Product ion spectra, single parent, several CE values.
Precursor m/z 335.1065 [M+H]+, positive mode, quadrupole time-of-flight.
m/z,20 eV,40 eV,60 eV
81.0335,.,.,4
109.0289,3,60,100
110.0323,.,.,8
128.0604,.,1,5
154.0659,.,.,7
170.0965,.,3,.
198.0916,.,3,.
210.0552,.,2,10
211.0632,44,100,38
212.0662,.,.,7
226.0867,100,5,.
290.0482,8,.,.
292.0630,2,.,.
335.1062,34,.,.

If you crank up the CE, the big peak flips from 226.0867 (C14H12NO2+) to 109.0289 (C6H5O2+).
{"fragments": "226.0867 C14H12NO2+; 211.0632 C13H9NO2+; 210.0552 C13H8NO2+; 109.0289 C6H5O2+", "formula": "C16H18N2O4S", "smiles": "CCNS(=O)(=O)c1ccc2c(c1)N(C(=O)c1occc1C)CC2", "name": "N-ethyl-1-(3-methylfuran-2-carbonyl)-2,3-dihydro-1H-indole-6-sulfonamide"}
